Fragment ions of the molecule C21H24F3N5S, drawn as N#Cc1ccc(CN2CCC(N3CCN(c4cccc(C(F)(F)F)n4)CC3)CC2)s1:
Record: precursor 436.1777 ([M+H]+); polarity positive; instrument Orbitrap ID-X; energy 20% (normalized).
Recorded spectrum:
122.006 65 C6H4NS+
205.079 686
212.091 58
260.189 21
261.191 34
391.148 30
436.178 999
